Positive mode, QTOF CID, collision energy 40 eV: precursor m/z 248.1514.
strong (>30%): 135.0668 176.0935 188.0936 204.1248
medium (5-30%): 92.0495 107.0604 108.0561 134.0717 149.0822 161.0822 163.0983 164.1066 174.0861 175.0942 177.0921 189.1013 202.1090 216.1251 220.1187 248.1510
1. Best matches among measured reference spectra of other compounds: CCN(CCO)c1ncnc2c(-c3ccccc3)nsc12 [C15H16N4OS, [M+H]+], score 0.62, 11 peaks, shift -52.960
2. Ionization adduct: [M+H]+
3. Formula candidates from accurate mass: C12H17N5O (+3.3 ppm), C11H22ClN3O (-4.1 ppm), C12H25NS2 (+5.2 ppm), C7H17F4N5 (+8.6 ppm), C11H21NO5 (+8.7 ppm); 7 CHNOPSFCl formulas within 10 ppm
4. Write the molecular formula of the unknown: C12H17N5O
5. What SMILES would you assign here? CCN(CCO)c1cc(C2CC2)nc2ncnn12
